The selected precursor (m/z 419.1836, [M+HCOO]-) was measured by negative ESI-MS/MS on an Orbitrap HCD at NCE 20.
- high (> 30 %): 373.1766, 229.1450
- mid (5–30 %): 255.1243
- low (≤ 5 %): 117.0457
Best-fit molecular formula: C21H22N6O. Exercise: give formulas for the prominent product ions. 373.1766 C21H21N6O-; 255.1243 C14H15N4O-; 229.1450 C13H17N4-; 117.0457 C7H5N2-. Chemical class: Benzene and substituted derivatives / N-phenylureas. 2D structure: C1CN(C)C(c2nc3ccccc3[nH]2)CC1NC(=O)Nc1ccc(C#N)cc1. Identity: Glasdegib.
